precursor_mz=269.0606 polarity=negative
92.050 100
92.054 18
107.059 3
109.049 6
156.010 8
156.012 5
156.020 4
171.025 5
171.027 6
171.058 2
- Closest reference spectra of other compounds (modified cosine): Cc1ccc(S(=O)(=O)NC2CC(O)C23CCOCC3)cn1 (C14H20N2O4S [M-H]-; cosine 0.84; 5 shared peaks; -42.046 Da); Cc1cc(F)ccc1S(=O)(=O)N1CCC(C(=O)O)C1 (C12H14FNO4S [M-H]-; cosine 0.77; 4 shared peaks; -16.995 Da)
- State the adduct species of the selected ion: [M-H]-
- Provide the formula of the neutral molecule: C11H14N2O4S
- Peak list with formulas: 171.025 C6H7N2O2S-; 92.054 C3H10NS-; 92.050 C6H6N-
- Proposed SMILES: Cc1ccc(S(=O)(=O)NC2CC(C(=O)O)C2)cn1
- Which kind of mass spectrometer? Bruker timsTOF Pro 2
- Which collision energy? 40 eV
- Collision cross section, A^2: 165.2
